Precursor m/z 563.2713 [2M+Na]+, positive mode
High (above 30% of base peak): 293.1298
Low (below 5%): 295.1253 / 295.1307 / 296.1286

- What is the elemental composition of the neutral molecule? C13H22N2O2S
- Instrument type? Bruker timsTOF Pro 2
- Collision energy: 20 eV
- CCS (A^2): 237.0
